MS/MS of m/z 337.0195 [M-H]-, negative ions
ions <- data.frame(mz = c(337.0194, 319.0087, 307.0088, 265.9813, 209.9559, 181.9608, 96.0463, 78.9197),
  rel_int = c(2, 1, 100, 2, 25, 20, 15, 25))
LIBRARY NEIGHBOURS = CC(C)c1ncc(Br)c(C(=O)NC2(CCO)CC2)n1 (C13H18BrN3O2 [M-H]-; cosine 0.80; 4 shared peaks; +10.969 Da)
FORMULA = C14H15BrN2O3
PRECURSOR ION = C14H14BrN2O3-
NAME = N-[1-(4-bromophenyl)-2-hydroxyethyl]-2,4-dimethyl-1,3-oxazole-5-carboxamide
SMILES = Cc1nc(C)c(C(=O)NC(CO)c2ccc(Br)cc2)o1
INSTRUMENT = Bruker timsTOF Pro 2
COLLISION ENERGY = 20/40/60 eV combined
CCS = 174.8
